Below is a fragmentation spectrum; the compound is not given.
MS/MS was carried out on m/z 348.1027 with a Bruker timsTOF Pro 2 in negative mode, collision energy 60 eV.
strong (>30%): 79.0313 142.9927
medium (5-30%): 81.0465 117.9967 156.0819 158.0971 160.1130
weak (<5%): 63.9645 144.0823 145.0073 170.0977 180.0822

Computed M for [M-H]-: 348.1027 + 1.0073 = 349.1100
Accurate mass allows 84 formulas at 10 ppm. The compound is C16H19N3O4S (+1.0 ppm, 9 rings plus double bonds).
MS2 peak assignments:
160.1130 C11H14N-, loss of C5H4N2O4S
158.0971 C11H12N-, loss of C5H6N2O4S
145.0073 C4H5N2O2S-, loss of C12H13NO2
144.0823 C10H10N-, loss of C6H8N2O4S
142.9927 C4H3N2O2S-, loss of C12H15NO2
117.9967 C3H4NO2S-, loss of C13H14N2O2
81.0465 C4H5N2-, loss of C12H13NO4S
79.0313 C4H3N2-, loss of C12H15NO4S
Proposed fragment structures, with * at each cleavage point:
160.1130 *N1CCCc2c(C)cc(C)cc21
158.0971 *N1CCCc2c(C)cc(C)cc21
145.0073 *Cn1cc(S(*)(=O)=O)cn1
142.9927 *Cn1cc(S(*)(=O)=O)cn1
Identified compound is 2-{4-[(5,7-dimethyl-1,2,3,4-tetrahydroquinolin-1-yl)sulfonyl]-1H-pyrazol-1-yl}acetic acid; C16H19N3O4S; Cc1cc(C)c2c(c1)N(S(=O)(=O)c1cnn(CC(=O)O)c1)CCC2
